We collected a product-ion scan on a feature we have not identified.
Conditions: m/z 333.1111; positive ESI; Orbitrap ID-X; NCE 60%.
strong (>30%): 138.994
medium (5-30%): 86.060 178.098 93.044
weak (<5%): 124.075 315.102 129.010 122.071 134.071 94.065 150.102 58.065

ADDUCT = [M+H]+
FORMULA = C16H17ClN4O2
SMILES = c1cccc(Cl)c1C(=O)NCc1nccc(N2CCOCC2)n1
